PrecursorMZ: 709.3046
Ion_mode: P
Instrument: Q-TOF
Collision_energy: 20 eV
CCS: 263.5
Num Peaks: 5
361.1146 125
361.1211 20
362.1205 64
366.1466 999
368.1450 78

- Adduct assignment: [2M+Na]+
- Which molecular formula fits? C15H25N3O4S
